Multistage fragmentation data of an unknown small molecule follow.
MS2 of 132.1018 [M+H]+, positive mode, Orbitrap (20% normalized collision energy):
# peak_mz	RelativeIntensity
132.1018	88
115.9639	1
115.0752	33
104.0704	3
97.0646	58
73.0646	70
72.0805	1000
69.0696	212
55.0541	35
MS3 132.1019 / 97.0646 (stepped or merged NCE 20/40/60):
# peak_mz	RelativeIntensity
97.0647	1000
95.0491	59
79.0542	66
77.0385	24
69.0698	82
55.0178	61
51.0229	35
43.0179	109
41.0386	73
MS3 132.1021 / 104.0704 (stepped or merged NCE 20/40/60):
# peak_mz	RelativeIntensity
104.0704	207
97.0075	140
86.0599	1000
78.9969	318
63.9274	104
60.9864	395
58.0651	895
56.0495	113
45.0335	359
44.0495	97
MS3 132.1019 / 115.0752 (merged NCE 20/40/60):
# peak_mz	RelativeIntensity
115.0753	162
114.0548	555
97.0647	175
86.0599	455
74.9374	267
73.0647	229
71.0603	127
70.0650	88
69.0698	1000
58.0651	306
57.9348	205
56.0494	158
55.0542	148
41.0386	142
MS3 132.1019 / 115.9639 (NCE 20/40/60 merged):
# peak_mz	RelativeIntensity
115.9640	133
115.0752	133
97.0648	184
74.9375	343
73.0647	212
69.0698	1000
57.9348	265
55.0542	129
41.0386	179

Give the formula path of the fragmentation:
C6H14NO2+, minus H5NO gives C6H9O+
C6H14NO2+, minus C2H4 gives C4H10NO2+
C6H14NO2+, minus H3N gives C6H11O2+
1. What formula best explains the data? C6H13NO2
2. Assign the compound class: Amino acids, peptides, and analogues
3. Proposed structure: CC(C)C(N)CC(=O)O
